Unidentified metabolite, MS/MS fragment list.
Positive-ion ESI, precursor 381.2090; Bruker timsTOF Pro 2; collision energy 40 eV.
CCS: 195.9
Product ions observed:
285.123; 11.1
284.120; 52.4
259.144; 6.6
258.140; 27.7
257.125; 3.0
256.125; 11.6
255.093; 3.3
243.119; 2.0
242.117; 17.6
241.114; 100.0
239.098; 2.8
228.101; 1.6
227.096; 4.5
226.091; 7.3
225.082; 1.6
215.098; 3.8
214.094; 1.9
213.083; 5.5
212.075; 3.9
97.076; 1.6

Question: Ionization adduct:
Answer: [M+H]+
Question: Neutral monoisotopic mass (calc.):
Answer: 380.2012
Question: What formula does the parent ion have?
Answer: C22H26FN4O+
Question: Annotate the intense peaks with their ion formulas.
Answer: 284.120 C16H15FN3O+, 258.140 C15H17FN3+, 241.114 C15H14FN2+
Question: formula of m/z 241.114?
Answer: C15H14FN2+
Question: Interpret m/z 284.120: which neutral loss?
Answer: C6H11N
Question: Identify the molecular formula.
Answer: C22H25FN4O
Question: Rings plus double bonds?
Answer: 12
Question: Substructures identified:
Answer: urea; benzene ring; piperidine; pyrimidine; aryl fluoride
Question: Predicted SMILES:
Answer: O=C(NC1CC=CCC1)N1CCC(c2nccc(-c3ccc(F)cc3)n2)CC1
